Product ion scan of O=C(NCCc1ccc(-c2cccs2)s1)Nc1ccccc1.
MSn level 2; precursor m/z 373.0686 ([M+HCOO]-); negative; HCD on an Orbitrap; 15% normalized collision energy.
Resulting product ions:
# Minor, ≤ 5 %
92.0500
# Moderate, 5–30 %
41.9980 / 135.0558 / 327.0632
# Major, > 30 %
44.9976
